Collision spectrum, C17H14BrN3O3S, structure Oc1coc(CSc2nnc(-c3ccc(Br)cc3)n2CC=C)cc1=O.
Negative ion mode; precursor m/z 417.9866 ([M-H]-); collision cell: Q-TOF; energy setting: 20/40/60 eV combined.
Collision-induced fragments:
strong (>30%): 252.9312 253.9389 [C8H5BrN3S-] 293.9708 [C11H9BrN3S-]
medium (5-30%): 78.9192 [Br-] 123.0082 [C6H3O3-] 221.9671 [C8H5BrN3-] 224.9247 417.9843 [C17H13BrN3O3S-]
weak (<5%): 125.0234 [C6H5O3-]
